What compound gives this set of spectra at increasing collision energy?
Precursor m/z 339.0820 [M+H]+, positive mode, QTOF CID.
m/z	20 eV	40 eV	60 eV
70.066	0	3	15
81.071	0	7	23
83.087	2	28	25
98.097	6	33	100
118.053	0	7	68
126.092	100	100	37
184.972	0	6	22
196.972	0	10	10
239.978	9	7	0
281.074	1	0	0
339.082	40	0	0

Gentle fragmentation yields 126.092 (C7H12NO+) as the main ion, while stronger fragmentation makes 98.097 (C6H12N+) the main ion.
{"fragments": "196.972 C7H6BrN2+, 184.972 C6H6BrN2+, 126.092 C7H12NO+, 118.053 C7H6N2+, 98.097 C6H12N+, 83.087 C6H11+, 81.071 C6H9+, 70.066 C4H8N+", "formula": "C14H19BrN4O", "smiles": "N1(C(=O)N2CC(c3ncc(Br)cn3)C2)CCCCC1C", "name": "5-bromo-2-[1-(2-methylpiperidine-1-carbonyl)azetidin-3-yl]pyrimidine"}
